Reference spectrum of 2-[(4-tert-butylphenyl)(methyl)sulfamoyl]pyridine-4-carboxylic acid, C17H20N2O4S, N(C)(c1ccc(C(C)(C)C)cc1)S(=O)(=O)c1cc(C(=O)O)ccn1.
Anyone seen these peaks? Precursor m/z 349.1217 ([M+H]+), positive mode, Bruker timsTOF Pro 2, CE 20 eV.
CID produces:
(148.113, 0.22) [C10H14N+]
(163.136, 1.00) [C11H17N+]
(229.098, 0.07)
(285.161, 0.05)
(293.060, 0.02) [C13H13N2O4S+]
(349.123, 0.02) [C17H21N2O4S+]
Ion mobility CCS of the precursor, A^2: 185.4
